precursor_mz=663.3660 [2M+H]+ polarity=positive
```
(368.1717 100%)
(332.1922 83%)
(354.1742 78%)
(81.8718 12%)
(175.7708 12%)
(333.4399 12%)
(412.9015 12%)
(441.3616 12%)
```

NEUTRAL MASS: 331.1808
FORMULA: C17H22FN5O
RDBE: 9
INSTRUMENT: Bruker timsTOF Pro 2
COLLISION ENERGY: 20 eV
